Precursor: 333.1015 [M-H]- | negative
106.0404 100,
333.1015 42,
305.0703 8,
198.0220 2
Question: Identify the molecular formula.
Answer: C15H18N4O3S
Question: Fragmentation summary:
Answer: 305.0703 C13H13N4O3S-, 106.0404 C5H4N3-
Question: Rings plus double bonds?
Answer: 9
Question: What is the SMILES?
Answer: CCOc1ccccc1S(=O)(=O)NCCn1ccn2nccc12
Question: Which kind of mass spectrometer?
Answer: Orbitrap ID-X
Question: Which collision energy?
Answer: NCE 20/30/60 merged
